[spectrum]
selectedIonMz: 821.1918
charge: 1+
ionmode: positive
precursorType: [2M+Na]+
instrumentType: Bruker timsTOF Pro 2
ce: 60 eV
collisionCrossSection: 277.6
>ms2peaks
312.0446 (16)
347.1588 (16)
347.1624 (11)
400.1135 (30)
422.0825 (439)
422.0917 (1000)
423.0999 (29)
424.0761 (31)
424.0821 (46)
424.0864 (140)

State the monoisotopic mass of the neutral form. 399.1001. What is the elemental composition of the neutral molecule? C18H17N5O4S.
